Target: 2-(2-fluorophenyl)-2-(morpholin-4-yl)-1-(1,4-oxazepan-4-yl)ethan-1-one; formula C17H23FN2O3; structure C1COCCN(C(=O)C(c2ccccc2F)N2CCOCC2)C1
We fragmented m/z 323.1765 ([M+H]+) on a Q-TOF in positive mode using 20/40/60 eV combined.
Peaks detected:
100.0758 2
103.0545 9
109.0452 15
123.0609 10
150.0721 5
194.0986 100
208.1141 11
323.1773 46
